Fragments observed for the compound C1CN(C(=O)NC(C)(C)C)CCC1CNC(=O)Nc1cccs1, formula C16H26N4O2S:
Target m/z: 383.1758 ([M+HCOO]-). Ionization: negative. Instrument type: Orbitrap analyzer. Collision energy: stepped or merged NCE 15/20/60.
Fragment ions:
|| mass/charge || Relative intensity ||
|| 337.1696 || 100 ||
|| 238.1552 || 72 ||
|| 41.9980 || 21 ||
|| 98.0064 || 14 ||
|| 44.9977 || 9 ||
|| 238.1008 || 6 ||
|| 139.0870 || 6 ||
|| 109.0765 || 2 ||
